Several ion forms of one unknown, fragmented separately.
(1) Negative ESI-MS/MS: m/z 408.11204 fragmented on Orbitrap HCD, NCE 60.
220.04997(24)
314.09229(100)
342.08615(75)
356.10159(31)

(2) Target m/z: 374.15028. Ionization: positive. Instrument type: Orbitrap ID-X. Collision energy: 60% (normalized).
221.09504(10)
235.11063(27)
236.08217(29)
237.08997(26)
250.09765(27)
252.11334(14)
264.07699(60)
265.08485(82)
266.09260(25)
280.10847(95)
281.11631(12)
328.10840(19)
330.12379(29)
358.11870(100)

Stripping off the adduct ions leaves 373.1426 from 408.11204 as [M+Cl]-, 373.1430 from 374.15028 as [M+H]+.
Deduce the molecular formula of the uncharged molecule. C22H19N3O3
Peak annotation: from the [M+H]+ precursor, 358.11870 C21H16N3O3+, 330.12379 C20H16N3O2+, 280.10847 C16H14N3O2+, 264.07699 C15H10N3O2+, 236.08217 C14H10N3O+
Compound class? Benzenoids > Benzene and substituted derivatives > Diphenylethers
Compound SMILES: COc1cc2c(Nc3ccc(Oc4ccccc4)cc3)ncnc2cc1OC
